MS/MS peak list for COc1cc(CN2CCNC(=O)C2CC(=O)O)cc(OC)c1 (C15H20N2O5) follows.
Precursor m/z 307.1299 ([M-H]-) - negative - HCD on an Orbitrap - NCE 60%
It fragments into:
data:
  111.0556: 999
  136.0521: 366
  41.9980: 316
  70.0292: 248
  151.0391: 208
  121.0288: 118
  109.0400: 108
  151.0756: 72
  72.0448: 56
  120.0208: 49
  122.0366: 44
  149.0235: 41
